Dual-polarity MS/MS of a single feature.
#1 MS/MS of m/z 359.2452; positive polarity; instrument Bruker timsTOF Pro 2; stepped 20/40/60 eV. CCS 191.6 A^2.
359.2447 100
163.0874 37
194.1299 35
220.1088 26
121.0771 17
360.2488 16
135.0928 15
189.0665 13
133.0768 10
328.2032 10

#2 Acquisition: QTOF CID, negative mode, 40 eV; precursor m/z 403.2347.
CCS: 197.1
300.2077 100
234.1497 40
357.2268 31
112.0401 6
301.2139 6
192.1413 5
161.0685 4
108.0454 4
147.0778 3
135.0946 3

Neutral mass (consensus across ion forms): 358.2379 from 359.2452 as [M+H]+; 358.2365 from 403.2347 as [M+HCOO]-
1. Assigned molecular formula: C20H30N4O2
2. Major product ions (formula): from the [M+HCOO]- precursor, 357.2268 C20H29N4O2-; 300.2077 C18H26N3O-; 234.1497 C14H20NO2-; 192.1413 C12H18NO-; 112.0401 C5H6NO2-
3. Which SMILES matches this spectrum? CN1C(=O)CCC(C(=O)NCCC2=CCCCCC2)C1c1nccn1C
